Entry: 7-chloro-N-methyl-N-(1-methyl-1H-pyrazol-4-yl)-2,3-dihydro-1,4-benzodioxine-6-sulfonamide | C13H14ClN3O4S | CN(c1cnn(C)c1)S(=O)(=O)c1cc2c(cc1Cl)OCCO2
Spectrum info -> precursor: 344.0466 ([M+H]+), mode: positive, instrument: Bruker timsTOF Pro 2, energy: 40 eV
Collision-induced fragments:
strong (>30%):
110.0719
medium (5-30%):
169.0061 / 96.0562 / 83.0612
weak (<5%):
185.0005 / 140.9744 / 84.0685 / 69.0457
CCS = 176.2
